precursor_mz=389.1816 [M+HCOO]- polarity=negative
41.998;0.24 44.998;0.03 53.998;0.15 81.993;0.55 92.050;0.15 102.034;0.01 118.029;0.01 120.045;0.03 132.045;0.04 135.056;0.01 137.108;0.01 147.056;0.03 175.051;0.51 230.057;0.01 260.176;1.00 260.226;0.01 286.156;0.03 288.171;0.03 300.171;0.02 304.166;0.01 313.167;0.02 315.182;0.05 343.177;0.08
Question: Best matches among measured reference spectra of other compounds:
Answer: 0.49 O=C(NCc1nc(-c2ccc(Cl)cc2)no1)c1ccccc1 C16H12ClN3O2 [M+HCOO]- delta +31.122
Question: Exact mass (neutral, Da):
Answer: 344.1848
Question: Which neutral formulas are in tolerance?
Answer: C11H21FN10O2 (+0.3 ppm), C17H28O7 (-0.3 ppm), C13H24F4N4O2 (-0.4 ppm), C11H29FN6OS2 (+1.6 ppm), C18H24N4O3 (-4.2 ppm); 25 CHNOPSFCl formulas within 5 ppm
Question: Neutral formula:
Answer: C18H24N4O3
Question: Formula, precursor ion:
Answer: C19H25N4O5-
Question: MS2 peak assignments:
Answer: 260.176 C15H22N3O-, 175.051 C9H7N2O2-, 81.993 C3NO2-
Question: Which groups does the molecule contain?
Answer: amide, lactam, tertiary amine, benzene ring, piperidine
Question: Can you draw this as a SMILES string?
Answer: O=C1NCC(=O)Nc2cc(C(=O)NCCC3CCN(C)CC3)ccc21
Question: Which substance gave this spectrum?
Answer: N-[2-(1-methylpiperidin-4-yl)ethyl]-2,5-dioxo-2,3,4,5-tetrahydro-1H-1,4-benzodiazepine-8-carboxamide
Question: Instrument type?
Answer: Orbitrap ID-X
Question: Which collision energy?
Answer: NCE 60
